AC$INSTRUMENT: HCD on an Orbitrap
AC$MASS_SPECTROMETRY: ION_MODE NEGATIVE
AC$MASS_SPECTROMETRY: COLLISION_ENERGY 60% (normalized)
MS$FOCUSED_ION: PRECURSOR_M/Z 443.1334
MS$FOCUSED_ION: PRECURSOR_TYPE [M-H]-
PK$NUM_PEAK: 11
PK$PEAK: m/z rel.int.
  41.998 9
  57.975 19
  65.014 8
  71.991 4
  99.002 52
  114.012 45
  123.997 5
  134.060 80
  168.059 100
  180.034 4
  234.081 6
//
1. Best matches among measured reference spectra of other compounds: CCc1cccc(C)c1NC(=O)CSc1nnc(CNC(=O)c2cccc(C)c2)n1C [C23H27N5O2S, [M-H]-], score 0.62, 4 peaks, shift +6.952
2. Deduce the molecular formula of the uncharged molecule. C20H24N6O2S2
3. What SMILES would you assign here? CC(C)C(NC(=O)c1cccc(C)c1)c1nnc(SCC(=O)Nc2nccs2)n1C
